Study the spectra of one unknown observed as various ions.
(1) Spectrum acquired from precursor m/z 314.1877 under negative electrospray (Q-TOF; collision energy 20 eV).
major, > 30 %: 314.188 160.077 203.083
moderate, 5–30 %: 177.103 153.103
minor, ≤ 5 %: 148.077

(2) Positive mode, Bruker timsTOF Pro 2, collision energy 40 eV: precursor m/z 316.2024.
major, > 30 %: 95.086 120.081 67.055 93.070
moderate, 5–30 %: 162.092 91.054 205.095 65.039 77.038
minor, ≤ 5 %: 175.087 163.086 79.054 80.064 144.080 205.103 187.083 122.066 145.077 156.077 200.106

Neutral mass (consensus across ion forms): 315.1950 from 314.1877 as [M-H]-, 315.1951 from 316.2024 as [M+H]+
formula: C18H25N3O2
fragments: from the [M+H]+ precursor, 162.092 C10H12NO+, 120.081 C8H10N+, 95.086 C7H11+, 93.070 C7H9+, 67.055 C5H7+
smiles: CC(=O)Nc1ccc(CCNC(=O)NC(C2CC2)C2CC2)cc1
name: N-[4-(2-{[(dicyclopropylmethyl)carbamoyl]amino}ethyl)phenyl]acetamide
